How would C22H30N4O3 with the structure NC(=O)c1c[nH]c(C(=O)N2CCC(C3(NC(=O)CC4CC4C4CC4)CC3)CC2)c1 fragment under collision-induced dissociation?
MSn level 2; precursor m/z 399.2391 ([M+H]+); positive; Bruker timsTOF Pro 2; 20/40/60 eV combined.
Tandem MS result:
big peaks [> 30 %]	399.2402 [C22H31N4O3+] 382.2133 [C22H28N3O3+] 167.1185 [C9H15N2O+] 124.1124 [C8H14N+] 120.0084 [C6H2NO2+]
mid-size peaks [5–30 %]	289.1917 [C17H25N2O2+] 277.1656 [C14H21N4O2+] 263.2127 [C16H27N2O+] 260.1398 [C14H18N3O2+] 243.1133 [C14H15N2O2+] 141.1393 [C8H17N2+] 122.0967 [C8H12N+] 121.0658 [C8H9O+] 95.0862 [C7H11+]
small peaks [≤ 5 %]	338.2233 [C21H28N3O+] 326.1872 [C19H24N3O2+] 137.0349 [C6H5N2O2+] 82.0655 [C5H8N+]
CCS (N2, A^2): 200.5
